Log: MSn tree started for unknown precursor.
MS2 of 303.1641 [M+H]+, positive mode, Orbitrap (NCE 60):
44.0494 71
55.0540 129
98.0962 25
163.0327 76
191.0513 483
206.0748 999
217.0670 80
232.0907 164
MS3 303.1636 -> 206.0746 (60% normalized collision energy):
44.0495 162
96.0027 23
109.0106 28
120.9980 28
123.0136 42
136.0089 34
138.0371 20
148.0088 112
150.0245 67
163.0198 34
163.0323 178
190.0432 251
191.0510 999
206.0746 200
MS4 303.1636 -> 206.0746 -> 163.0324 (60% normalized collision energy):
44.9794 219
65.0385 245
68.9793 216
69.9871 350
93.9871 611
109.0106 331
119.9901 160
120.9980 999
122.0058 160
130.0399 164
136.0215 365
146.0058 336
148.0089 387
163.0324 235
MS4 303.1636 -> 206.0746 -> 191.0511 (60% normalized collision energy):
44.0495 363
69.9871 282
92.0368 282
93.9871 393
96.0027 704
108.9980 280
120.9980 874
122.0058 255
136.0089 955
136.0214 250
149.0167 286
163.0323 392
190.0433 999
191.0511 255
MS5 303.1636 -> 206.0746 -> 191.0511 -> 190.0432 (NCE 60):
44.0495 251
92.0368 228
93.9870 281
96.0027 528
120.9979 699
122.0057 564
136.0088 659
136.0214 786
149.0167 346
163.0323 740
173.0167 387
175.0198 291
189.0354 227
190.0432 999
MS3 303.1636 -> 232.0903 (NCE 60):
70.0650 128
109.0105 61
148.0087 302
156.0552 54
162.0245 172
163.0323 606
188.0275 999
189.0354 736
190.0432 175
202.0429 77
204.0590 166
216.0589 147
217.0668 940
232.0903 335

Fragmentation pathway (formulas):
C16H23N4S+ -(C6H11N)-> C10H12N3S+ -(C2H5N)-> C8H7N2S+
C16H23N4S+ -(C6H11N)-> C10H12N3S+ -(CH3)-> C9H9N3S+ -(H)-> C9H8N3S+
C16H23N4S+ -(C4H9N)-> C12H14N3S+
- MolecularFormula: C16H22N4S
- 2D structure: CCc1cc2c(N3CCN(C4CCC4)CC3)ncnc2s1
